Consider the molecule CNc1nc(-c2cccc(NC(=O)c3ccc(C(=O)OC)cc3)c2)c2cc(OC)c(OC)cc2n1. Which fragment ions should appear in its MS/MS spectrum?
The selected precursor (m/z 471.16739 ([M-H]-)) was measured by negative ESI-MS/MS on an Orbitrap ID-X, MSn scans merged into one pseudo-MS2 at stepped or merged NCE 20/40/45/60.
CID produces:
471.16566|100 455.13439|13 441.11875|7 321.09790|21 320.09019|8 293.10331|33 291.08766|9 278.07979|8 277.07214|8 248.06946|9 235.06183|7 121.02922|12
